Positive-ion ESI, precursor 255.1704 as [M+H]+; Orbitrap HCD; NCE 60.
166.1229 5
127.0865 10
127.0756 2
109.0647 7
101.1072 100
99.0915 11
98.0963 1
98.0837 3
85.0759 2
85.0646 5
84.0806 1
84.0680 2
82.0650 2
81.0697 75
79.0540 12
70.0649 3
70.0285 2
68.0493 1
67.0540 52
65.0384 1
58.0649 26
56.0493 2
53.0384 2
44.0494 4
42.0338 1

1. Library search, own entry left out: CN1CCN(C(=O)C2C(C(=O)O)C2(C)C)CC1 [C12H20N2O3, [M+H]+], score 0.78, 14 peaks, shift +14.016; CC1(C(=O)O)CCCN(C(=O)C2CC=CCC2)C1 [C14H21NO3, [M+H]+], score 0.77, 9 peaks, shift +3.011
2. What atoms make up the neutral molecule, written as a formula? C13H22N2O3
3. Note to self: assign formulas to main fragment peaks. 101.1072 C5H13N2+, 81.0697 C6H9+, 67.0540 C5H7+
4. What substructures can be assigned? carboxylic acid; amide; tertiary amine; piperazine
5. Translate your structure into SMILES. C1CN(C(=O)CC2(C(=O)O)CCCC2)CCN1C
